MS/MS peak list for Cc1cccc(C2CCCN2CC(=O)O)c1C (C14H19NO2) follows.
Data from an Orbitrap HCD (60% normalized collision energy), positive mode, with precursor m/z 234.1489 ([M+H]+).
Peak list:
strong (>30%): 144.0932 [C11H12+] 131.0853 [C10H11+] 129.0697 [C10H9+] 119.0853 [C9H11+] 105.0696 [C8H9+]
medium (5-30%): 159.1168 [C12H15+] 143.0854 [C11H11+] 142.0776 [C11H10+] 130.0775 [C10H10+] 128.0618 [C10H8+] 117.0696 [C9H9+] 116.0618 [C9H8+] 115.0540 [C9H7+] 91.0539 [C7H7+]
weak (<5%): 157.1011 [C12H13+] 68.0491 [C4H6N+]
